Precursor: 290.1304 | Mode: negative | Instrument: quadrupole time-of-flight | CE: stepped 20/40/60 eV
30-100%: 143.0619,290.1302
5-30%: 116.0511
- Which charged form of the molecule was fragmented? [M-H]-
- MolecularFormula: C18H17N3O
- Identify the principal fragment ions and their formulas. 143.0619 C9H7N2-
- rdbe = 12
- Notes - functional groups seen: amide; benzene ring; pyridine
- What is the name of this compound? 4-(pyridin-2-yl)-N-(quinolin-3-yl)butanamide
- Any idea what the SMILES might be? O=C(CCCc1ccccn1)Nc1cnc2ccccc2c1
